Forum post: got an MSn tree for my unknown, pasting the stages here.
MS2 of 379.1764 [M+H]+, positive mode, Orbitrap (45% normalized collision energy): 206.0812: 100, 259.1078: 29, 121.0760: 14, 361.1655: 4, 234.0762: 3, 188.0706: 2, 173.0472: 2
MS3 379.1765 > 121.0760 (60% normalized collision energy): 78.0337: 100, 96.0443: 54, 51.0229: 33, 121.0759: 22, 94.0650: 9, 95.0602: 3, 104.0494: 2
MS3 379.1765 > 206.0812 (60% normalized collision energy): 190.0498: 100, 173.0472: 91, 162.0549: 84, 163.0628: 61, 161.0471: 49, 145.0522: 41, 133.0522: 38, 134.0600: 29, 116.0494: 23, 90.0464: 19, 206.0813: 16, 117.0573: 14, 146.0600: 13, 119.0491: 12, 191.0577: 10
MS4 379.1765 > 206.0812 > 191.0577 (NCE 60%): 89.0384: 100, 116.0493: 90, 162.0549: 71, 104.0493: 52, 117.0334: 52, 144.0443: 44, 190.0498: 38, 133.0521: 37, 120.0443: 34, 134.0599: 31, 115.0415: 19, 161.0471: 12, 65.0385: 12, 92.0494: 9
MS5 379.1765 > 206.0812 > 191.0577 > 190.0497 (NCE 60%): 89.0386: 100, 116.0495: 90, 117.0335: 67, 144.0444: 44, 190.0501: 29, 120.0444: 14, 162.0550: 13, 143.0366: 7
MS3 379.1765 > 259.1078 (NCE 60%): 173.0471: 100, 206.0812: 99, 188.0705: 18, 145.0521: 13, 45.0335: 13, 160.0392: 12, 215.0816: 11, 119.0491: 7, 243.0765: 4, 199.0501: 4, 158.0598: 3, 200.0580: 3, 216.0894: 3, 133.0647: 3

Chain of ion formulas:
C21H23N4O3+ -(C14H14N2O3)-> C7H9N2+
C21H23N4O3+ -(C7H8N2)-> C14H15N2O3+
Formula	C21H22N4O3
Smiles	c12cc(OC)ccc1nc(C(=O)N1CCN(c3ccccn3)CC1)cc2OC
